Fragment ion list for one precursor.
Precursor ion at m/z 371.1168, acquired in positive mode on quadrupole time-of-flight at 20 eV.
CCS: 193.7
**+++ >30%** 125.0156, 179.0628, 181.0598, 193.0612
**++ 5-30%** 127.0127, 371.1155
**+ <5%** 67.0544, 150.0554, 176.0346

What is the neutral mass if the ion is [M+H]+? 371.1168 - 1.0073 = 370.1095 Da.
Mass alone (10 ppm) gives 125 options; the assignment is C20H19ClN2O3, error +3.0 ppm, RDBE 12.
Fragment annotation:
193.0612 C9H9N2O3+, loss of C11H11Cl
179.0628 C11H12Cl+, loss of C9H8N2O3
125.0156 C7H6Cl+, loss of C13H14N2O3; chlorobenzyl
67.0544 C5H7+, loss of C15H13ClN2O3
Give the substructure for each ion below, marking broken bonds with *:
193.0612 *NC(=O)c1ccc2c(c1)NC(=O)CO2
179.0628 *C(c1ccc(Cl)cc1)C1CCC1
125.0156 *C(*)c1ccc(Cl)cc1
67.0544 *C(*)C1CCC1
Match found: C20H19ClN2O3 / O=C1COc2ccc(C(=O)NC(c3ccc(Cl)cc3)C3CCC3)cc2N1
Record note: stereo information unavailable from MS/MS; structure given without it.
